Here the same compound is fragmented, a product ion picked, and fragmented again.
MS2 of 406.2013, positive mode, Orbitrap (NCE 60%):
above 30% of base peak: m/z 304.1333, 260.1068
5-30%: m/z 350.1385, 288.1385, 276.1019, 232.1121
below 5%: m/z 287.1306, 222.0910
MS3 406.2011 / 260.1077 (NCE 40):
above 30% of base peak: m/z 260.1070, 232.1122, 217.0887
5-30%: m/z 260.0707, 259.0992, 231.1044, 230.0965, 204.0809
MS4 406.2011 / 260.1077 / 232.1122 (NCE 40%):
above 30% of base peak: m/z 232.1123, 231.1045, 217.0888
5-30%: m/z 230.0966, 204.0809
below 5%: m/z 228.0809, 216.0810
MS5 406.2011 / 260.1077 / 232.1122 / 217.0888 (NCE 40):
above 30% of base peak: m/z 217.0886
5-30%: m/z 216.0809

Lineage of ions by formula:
C25H28NO4+, minus C7H14O3 gives C18H14NO+, minus CO gives C17H14N+, minus CH3 gives C16H11N+
1. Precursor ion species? [M+H]+
2. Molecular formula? C25H27NO4
3. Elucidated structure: Cc1nc2ccccc2c(-c2ccc3c(c2)CCCO3)c1C(OC(C)(C)C)C(=O)O
